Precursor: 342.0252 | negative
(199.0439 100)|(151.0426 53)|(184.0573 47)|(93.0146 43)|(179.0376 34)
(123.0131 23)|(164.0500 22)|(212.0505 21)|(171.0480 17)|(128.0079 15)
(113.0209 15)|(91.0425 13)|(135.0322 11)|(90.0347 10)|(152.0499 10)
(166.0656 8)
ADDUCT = [M-H]-
CANDIDATE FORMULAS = C14H11F2NO5S (-0.4 ppm), C11H14N5O2PS2 (-0.5 ppm), C11H15ClFNO6S (+9.4 ppm); 109 CHNOPSFCl formulas within 10 ppm
FORMULA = C14H11F2NO5S
FRAGMENTS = 128.0079 C6H2F2O-; 113.0209 C6H3F2-; 93.0146 C6H2F-
NAME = 4-(2,4-difluoro-6-methoxybenzenesulfonamido)benzoic acid
SMILES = COc1cc(F)cc(F)c1S(=O)(=O)Nc1ccc(C(=O)O)cc1
INSTRUMENT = Bruker timsTOF Pro 2
COLLISION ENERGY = 60 eV
CCS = 169.3
